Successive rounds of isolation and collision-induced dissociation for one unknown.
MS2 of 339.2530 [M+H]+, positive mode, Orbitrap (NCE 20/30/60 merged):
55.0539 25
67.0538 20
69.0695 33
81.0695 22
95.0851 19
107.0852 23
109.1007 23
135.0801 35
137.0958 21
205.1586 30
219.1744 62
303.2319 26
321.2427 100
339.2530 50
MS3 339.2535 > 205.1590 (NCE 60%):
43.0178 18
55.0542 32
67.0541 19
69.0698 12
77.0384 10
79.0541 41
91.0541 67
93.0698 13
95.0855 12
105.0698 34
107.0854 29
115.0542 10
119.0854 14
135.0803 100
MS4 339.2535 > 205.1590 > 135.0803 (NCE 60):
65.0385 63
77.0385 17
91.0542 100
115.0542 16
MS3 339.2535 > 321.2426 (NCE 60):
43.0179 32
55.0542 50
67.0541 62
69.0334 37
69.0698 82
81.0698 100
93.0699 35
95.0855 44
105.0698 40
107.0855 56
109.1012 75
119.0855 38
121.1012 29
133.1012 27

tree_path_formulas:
C20H35O4+ -(C6H14O3)-> C14H21O+ -(C5H10)-> C9H11O+
C20H35O4+ -(H2O)-> C20H33O3+
1. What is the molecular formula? C20H34O4
2. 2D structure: CC1=CC(=O)C2C(C)(C)CCCC2(C)C1CCC(C)(O)C(O)CO
